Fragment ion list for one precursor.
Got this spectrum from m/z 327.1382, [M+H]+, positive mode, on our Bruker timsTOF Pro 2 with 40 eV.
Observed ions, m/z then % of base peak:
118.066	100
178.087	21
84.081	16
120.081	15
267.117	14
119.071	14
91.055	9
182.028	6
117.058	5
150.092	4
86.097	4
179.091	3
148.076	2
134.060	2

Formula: C15H22N2O4S
Canonical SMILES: COC(=O)CNc1ccc(C)c(S(=O)(=O)N2CCCCC2)c1
